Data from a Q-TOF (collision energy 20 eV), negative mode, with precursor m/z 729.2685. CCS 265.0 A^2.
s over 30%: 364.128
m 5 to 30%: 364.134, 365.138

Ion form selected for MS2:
[2M-H]-
Molecular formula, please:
C20H19N3O4
